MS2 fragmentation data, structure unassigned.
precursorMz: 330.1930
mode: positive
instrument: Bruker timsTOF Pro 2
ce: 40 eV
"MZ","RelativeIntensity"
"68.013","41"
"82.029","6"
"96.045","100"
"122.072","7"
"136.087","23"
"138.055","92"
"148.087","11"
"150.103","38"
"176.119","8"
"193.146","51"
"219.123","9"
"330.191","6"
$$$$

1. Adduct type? [M+H]+
2. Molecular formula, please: C17H23N5O2
3. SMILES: CCc1noc(C)c1C(=O)N1CCCN(c2ccc(C)nn2)CC1
